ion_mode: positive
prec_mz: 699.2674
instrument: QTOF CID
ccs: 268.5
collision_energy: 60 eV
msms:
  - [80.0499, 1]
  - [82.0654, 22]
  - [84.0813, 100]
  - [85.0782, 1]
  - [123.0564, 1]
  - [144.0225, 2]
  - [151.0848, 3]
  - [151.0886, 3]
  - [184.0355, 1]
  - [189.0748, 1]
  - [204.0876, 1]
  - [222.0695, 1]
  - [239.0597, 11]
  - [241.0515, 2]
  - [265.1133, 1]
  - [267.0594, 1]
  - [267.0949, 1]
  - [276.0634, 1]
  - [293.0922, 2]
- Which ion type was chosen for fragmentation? [2M+H]+
- Formula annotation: C16H20ClN5O2
- Annotate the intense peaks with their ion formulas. 84.0813 C5H10N+; 82.0654 C5H8N+
- What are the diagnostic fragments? 84.0813 = tetrahydropyridinium (piperidine type)
- Structure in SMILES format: CCOc1c(Cl)cccc1NC(=O)c1cn(C2CCNCC2)nn1
